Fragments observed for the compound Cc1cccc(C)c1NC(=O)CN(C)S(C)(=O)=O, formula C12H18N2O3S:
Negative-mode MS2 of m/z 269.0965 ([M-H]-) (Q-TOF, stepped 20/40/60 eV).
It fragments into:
masses <- c(63.962, 78.986, 120.082, 130.066, 143.074, 148.007, 173.109, 191.119, 269.097)
heights <- c(27, 98, 308, 49, 25, 34, 91, 999, 105)
ann <- c("O2S-", "CH3O2S-", "C8H10N-", "C9H8N-", NA, "C4H6NO3S-", "C11H13N2-", "C11H15N2O-", "C12H17N2O3S-")
